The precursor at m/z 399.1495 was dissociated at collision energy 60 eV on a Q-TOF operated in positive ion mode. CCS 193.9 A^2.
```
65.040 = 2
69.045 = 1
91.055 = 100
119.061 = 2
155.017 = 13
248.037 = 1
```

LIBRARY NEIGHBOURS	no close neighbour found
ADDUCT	[M+H]+
FORMULA	C20H22N4O3S
FRAGMENTS	155.017 C7H7O2S+, 91.055 C7H7+
SMILES	Cc1ccc(S(=O)(=O)n2ccc(C(=O)N3CCC(n4ccnc4)CC3)c2)cc1
